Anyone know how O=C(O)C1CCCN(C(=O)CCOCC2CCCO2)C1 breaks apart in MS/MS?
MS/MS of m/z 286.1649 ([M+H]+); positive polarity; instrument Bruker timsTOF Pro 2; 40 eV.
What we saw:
mass | Abundance [%] | annotation
--- | --- | ---
67.055 | 6 | C5H7+
84.082 | 100 | C5H10N+
85.066 | 14 | C5H9O+
112.076 | 53 | C6H10NO+
128.071 | 81 | C6H10NO2+
130.087 | 37 | C6H12NO2+
156.103 | 14 | C8H14NO2+
184.098 | 78 | C9H14NO3+
Collision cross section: 163.8
